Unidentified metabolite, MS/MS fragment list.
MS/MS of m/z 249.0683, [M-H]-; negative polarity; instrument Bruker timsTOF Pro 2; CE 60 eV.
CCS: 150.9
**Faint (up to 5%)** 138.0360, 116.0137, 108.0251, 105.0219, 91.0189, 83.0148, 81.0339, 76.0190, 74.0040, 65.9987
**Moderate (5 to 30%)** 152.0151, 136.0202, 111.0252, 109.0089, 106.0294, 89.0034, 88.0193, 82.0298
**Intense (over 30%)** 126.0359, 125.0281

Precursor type [M-H]-; M(neutral) = 249.0683 + 1.0073 = 250.0756 Da.
Elemental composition C12H11FN2O3 (+0.8 ppm, RDBE 8), picked from 23 formulas within 10 ppm.
Here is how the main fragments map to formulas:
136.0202 C7H3FNO-, loss of C5H7NO2
126.0359 C6H5FNO-, loss of C6H5NO2
125.0281 C6H4FNO-, loss of C6H6NO2
111.0252 C6H4FO-, loss of C6H6N2O2
89.0034 C6HO-, loss of C6H9FN2O2
Substructure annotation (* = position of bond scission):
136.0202 *C(=O)Nc1cc(F)ccc1*
126.0359 *Nc1cc(F)ccc1O
125.0281 *Nc1cc(F)ccc1O
111.0252 *c1cc(F)ccc1O
All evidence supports C12H11FN2O3 with the connectivity Cc1cc(CC(=O)Nc2cc(F)ccc2O)no1.
